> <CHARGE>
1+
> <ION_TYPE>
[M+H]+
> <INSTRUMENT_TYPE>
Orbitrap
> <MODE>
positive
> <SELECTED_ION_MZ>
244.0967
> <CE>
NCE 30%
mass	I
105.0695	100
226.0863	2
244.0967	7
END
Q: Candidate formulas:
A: C14H13NO3 (-0.5 ppm), C7H13N7OS (-3.3 ppm), C8H14N5O2P (+3.8 ppm), C9H16F3NOS (-4.3 ppm); 11 CHNOPSFCl formulas within 5 ppm
Q: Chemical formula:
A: C14H13NO3
Q: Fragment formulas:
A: 105.0695 C8H9+
Q: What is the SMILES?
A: Cc1cccc(Cn2cccc(C(=O)O)c2=O)c1
